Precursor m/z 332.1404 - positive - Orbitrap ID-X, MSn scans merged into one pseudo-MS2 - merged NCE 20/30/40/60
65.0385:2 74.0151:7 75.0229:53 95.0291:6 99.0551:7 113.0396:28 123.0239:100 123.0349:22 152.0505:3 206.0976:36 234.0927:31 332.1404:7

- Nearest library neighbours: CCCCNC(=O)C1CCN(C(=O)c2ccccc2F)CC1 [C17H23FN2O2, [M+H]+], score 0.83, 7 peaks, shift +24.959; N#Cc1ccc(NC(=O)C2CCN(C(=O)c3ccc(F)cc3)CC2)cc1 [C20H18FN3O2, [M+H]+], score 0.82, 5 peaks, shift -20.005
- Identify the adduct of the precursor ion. [M+H]+
- Possible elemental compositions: C17H18FN3O3 (-0.3 ppm), C10H18FN9OS (-2.4 ppm), C11H24Cl2FN5O (-3.2 ppm); 27 CHNOPSFCl formulas within 5 ppm
- Best-fit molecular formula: C17H18FN3O3
- Enter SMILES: Cc1cc(NC(=O)C2CCN(C(=O)c3ccccc3F)CC2)no1
